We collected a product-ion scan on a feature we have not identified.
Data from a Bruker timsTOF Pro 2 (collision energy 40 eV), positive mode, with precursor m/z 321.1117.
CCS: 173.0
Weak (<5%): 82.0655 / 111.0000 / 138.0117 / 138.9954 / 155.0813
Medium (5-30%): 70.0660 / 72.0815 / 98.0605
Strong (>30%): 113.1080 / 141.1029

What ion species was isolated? [M+H]+
Write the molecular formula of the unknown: C15H17ClN4O2
Structure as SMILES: CN1CCC(N(C)Cc2noc(-c3cccc(Cl)c3)n2)C1=O
Compound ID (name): 3-({[5-(3-chlorophenyl)-1,2,4-oxadiazol-3-yl]methyl}(methyl)amino)-1-methylpyrrolidin-2-one
